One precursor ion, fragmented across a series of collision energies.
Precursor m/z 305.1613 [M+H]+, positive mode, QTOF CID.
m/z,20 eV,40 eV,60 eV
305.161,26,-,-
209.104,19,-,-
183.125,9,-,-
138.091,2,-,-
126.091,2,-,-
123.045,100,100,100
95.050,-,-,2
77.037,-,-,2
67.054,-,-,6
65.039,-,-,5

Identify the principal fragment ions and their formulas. 209.104 C9H13N4O2+, 123.045 C7H7O2+. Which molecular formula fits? C15H20N4O3. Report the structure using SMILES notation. COC1CN(C(=O)c2c(C)coc2C)CC1c1cn(C)nn1.
